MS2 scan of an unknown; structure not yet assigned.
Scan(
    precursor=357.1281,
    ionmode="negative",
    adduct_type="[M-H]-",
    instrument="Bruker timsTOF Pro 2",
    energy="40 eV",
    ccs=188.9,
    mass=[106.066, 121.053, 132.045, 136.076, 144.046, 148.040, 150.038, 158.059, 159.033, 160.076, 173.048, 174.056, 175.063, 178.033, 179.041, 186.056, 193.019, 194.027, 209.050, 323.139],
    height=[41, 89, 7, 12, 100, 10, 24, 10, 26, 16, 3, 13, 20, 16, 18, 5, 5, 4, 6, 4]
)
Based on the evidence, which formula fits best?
C19H22N2O3S
Name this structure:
N-(2-methoxy-5-methylphenyl)-2-({[(4-methylphenyl)carbamoyl]methyl}sulfanyl)acetamide
Structure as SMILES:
COc1ccc(C)cc1NC(=O)CSCC(=O)Nc1ccc(C)cc1
